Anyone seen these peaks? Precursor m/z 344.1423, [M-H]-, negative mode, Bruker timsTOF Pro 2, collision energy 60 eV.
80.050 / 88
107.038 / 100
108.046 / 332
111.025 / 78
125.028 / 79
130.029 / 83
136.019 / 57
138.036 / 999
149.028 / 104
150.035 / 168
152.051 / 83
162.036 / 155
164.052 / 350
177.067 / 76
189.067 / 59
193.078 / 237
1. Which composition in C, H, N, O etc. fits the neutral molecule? C18H20FN3O3
2. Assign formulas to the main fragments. 164.052 C9H7FNO-, 138.036 C7H5FNO-, 108.046 C6H6NO-
3. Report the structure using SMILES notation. COc1cc(N2CCN(C(=O)c3cc(C)nc(O)c3)CC2)ccc1F
